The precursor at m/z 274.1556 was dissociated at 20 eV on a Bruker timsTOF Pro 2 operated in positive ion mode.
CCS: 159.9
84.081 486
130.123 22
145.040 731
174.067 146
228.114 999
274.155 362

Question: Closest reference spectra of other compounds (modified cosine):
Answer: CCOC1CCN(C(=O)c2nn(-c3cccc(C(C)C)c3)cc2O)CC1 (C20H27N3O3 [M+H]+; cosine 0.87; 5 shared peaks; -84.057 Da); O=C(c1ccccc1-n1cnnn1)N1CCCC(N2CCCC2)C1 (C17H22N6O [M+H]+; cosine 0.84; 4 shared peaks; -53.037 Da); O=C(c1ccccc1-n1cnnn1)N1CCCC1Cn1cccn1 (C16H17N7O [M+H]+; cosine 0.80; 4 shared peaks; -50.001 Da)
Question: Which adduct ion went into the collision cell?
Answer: [M+H]+
Question: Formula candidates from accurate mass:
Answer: C15H19N3O2 (+2.2 ppm), C12H23ClF3N (+4.4 ppm), C10H19F4N3O (+7.0 ppm), C8H16FN9O (+7.8 ppm); 12 CHNOPSFCl formulas within 10 ppm
Question: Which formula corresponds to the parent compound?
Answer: C15H19N3O2
Question: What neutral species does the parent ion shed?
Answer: C2H6O (ethanol) to 228.114
Question: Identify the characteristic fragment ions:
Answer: 84.081 = tetrahydropyridinium (piperidine type)
Question: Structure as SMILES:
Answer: CCOC1CCCN(C(=O)c2n[nH]c3ccccc23)C1
